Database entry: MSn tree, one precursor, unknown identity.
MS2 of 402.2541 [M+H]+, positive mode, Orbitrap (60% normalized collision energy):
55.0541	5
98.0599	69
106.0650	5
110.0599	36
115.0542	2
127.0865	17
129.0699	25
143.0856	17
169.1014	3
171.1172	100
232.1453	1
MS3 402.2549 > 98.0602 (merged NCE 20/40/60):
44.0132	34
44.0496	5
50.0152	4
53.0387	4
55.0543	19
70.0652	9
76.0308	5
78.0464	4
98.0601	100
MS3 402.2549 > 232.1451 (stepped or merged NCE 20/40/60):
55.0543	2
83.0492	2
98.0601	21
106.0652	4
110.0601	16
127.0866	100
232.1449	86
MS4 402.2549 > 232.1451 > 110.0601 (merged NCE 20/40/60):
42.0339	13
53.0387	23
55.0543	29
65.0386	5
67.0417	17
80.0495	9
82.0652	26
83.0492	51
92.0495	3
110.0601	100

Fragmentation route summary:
C26H32N3O+ -(C21H24N2)-> C5H8NO+
C26H32N3O+ -(C13H14)-> C13H18N3O+ -(C7H10N2)-> C6H8NO+
- Molecular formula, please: C26H31N3O
- What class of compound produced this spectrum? Azolidines / Imidazolidines
- Molecular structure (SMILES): O=C1NCN(c2ccccc2)C12CCN(C1CCC3CCCc4cccc1c43)CC2
